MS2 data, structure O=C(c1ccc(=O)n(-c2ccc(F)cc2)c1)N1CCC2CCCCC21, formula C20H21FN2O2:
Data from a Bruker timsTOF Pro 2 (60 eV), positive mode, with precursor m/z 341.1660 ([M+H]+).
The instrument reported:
Mass:
188.0516 122.0407 164.0513 161.0640 133.0452 190.0666 160.0564 172.0564 148.0563 218.0616 95.0299 216.0463 124.1127 124.0562 190.0307 176.0511
Relative:
100 55 50 36 35 32 32 26 25 24 21 19 19 15 15 14
label:
[C11H7FNO+] - - [C10H8FN+] - [C11H9FNO+] [C10H7FN+] [C11H7FN+] - [C12H9FNO2+] [C6H4F+] [C12H7FNO2+] [C8H14N+] - - -
